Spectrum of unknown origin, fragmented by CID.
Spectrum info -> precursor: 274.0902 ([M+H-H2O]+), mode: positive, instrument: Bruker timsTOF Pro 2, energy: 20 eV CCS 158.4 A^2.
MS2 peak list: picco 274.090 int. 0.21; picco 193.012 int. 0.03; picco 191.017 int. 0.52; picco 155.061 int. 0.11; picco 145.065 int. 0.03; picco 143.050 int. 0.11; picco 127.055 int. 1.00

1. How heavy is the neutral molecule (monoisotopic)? 291.0929
2. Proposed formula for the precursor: C15H16NO2S+
3. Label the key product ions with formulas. 191.017 C10H7O2S+; 127.055 C10H7+
4. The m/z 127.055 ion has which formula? C10H7+
5. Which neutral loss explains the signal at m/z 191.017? C5H9N
6. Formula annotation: C15H17NO3S
7. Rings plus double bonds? 8
8. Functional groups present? alcohol; sulfonamide; benzene ring
9. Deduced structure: O=S(=O)(NCC1(O)CCC1)c1cccc2ccccc12
10. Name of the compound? N-[(1-hydroxycyclobutyl)methyl]naphthalene-1-sulfonamide
